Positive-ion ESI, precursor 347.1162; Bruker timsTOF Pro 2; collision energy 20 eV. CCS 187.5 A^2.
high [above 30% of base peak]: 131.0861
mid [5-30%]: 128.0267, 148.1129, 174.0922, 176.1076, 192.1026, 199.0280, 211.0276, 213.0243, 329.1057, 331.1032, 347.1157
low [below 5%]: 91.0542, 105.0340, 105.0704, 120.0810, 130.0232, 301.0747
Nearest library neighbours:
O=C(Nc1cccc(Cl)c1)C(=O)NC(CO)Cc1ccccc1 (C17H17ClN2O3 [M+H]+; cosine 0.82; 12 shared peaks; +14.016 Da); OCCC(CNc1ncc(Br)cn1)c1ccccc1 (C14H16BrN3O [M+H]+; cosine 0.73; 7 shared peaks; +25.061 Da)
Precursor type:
[M+H]+
Neutral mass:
346.1084
Chemical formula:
C18H19ClN2O3
Neutral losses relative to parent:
H2O (water) to 329.1057
Please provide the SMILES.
C(CCO)(CNC(=O)C(=O)Nc1cccc(Cl)c1)c1ccccc1
